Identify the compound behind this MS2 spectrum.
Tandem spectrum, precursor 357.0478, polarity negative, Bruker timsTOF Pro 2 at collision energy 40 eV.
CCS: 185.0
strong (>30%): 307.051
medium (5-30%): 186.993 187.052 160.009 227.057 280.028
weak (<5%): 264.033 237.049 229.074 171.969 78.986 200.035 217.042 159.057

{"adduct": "[M-H]-", "formula": "C13H12F2N4O4S", "name": "4-(2,2-difluorocyclopropoxy)-N-(5-methanesulfonyl-4H-1,2,4-triazol-3-yl)benzamide", "smiles": "CS(=O)(=O)c1nnc(NC(=O)c2ccc(OC3CC3(F)F)cc2)[nH]1"}
